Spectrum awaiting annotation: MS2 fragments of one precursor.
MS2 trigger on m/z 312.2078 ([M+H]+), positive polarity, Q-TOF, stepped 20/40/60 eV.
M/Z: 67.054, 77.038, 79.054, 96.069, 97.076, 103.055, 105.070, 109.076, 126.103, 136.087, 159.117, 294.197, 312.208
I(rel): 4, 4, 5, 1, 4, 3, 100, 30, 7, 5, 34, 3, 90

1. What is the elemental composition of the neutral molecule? C19H25N3O
2. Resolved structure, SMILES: O=C(NCCc1nccn1C)C1(c2cccc(C)c2)CCCC1
